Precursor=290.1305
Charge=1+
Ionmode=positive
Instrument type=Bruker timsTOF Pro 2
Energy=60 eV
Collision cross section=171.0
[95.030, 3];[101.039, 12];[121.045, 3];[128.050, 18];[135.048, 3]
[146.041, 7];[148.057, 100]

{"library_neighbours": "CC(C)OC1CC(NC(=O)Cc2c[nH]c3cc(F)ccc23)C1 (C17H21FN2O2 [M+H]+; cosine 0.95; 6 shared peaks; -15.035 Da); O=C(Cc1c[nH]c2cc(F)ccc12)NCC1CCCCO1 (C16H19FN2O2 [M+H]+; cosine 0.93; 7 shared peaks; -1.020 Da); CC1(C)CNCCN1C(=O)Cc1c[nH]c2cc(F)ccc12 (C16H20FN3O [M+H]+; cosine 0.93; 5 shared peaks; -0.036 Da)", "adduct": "[M+H]+", "candidate_formulas": "C15H16FN3O2 (+2.0 ppm), C12H17F2N3O3 (-2.0 ppm), C12H20ClF4N (+4.1 ppm), C10H19N5O3S (+8.2 ppm); 25 CHNOPSFCl formulas within 10 ppm", "formula": "C15H16FN3O2", "smiles": "CCN1CN(C(=O)Cc2c[nH]c3cc(F)ccc23)CC1=O"}
